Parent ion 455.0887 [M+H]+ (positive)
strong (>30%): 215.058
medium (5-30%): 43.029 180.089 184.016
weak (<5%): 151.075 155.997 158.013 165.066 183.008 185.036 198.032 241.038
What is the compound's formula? C19H20Cl2N4O5
Translate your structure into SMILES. COc1cc(C=NNC(=O)NN=Cc2cc(Cl)c(OC)c(OC)c2)cc(Cl)c1OC
Instrument: Orbitrap ID-X
CE: stepped or merged NCE 20/30/60
